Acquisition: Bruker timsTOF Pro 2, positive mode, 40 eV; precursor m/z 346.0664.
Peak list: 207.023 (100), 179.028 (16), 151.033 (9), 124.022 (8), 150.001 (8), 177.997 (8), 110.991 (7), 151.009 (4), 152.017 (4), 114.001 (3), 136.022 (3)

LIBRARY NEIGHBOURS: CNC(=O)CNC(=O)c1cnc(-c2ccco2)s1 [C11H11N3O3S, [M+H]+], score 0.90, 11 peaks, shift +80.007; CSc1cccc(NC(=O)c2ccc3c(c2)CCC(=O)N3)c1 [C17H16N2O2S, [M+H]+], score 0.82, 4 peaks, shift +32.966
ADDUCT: [M+H]+
FORMULA: C16H12FN3O3S
FRAGMENTS: 152.017 C7H6NOS+, 151.009 C7H5NOS+, 150.001 C7H4NOS+, 124.022 C6H6NS+, 114.001 C4H4NOS+
SMILES: c1(C(=O)NCC(=O)Nc2ccc(F)cc2)cnc(-c2ccco2)s1
